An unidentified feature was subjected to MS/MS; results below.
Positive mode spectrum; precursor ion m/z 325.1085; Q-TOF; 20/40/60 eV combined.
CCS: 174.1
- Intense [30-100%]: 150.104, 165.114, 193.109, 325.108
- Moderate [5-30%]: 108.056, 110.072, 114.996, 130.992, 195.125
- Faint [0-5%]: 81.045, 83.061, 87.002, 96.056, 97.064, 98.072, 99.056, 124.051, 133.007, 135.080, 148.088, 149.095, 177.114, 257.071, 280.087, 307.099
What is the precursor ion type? [M+H]+
What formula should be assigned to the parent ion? C12H17N6O3S+
What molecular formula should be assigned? C12H16N6O3S
In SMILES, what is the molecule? [nH]1cnc(S(=O)(=O)NC2CCCN(c3ccnn3C)C2=O)c1
Q: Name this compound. N-[1-(1-methyl-1H-pyrazol-5-yl)-2-oxopiperidin-3-yl]-1H-imidazole-4-sulfonamide
